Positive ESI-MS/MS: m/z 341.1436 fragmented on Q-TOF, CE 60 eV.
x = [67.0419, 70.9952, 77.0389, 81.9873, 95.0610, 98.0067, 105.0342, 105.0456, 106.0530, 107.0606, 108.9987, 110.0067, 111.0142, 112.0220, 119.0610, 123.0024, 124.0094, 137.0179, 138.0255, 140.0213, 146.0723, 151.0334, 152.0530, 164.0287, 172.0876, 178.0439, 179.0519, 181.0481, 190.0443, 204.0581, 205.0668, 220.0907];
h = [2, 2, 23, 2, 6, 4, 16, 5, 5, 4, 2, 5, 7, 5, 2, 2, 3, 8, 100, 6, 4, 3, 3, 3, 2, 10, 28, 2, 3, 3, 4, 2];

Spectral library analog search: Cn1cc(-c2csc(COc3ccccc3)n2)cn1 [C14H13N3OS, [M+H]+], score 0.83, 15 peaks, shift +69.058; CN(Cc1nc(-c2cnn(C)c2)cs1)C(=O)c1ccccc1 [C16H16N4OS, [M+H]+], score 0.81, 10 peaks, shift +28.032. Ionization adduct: [M+H]+. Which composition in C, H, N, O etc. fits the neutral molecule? C18H20N4OS. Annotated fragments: 204.0581 C10H10N3S+; 178.0439 C8H8N3S+; 164.0287 C7H6N3S+; 151.0334 C7H7N2S+; 105.0342 C7H5O+; 77.0389 C6H5+. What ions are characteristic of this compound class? 105.0342 = benzoyl, 77.0389 = phenyl. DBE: 11. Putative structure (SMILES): CCCC(NC(=O)c1ccccc1)c1nc(-c2cnn(C)c2)cs1.
